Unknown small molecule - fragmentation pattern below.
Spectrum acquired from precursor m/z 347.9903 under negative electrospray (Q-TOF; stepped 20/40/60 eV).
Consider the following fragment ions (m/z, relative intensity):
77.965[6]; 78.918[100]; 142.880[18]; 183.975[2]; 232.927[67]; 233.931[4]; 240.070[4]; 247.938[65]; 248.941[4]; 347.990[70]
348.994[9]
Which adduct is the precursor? [M-H]-. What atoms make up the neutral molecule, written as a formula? C12H16BrNO4S. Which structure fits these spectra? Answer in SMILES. Cc1ccc(Br)c(S(=O)(=O)NC(C(=O)O)C(C)C)c1.
